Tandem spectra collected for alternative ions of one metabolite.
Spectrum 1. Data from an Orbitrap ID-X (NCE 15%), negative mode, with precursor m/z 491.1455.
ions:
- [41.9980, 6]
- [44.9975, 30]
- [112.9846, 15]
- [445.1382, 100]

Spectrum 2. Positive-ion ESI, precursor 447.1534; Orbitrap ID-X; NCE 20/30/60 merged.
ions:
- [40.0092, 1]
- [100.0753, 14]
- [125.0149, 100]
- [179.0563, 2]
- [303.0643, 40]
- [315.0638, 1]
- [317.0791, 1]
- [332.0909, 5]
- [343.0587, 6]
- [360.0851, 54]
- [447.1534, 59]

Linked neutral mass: 446.1473 from 491.1455 as [M+HCOO]-, 446.1461 from 447.1534 as [M+H]+
formula: C20H23ClN6O4
fragments: from the [M+H]+ precursor, 360.0851 C16H15ClN5O3+; 343.0587 C16H12ClN4O3+; 303.0643 C14H12ClN4O2+; 125.0149 C7H6Cl+; 100.0753 C5H10NO+
smiles: Cn1c(=O)n(Cc2ccc(Cl)cc2)c(=O)c2c1nc(CN1CCOCC1)n2CC(N)=O
